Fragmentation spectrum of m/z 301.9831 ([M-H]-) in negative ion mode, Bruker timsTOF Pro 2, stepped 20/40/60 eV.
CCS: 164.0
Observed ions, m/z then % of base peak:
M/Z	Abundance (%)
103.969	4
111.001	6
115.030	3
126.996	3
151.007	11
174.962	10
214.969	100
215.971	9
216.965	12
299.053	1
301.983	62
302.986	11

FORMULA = C10H10ClN3O2S2
SMILES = CCc1nnc(NS(=O)(=O)c2ccc(Cl)cc2)s1
NAME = 4-chloro-N-(5-ethyl-1,3,4-thiadiazol-2-yl)benzene-1-sulfonamide
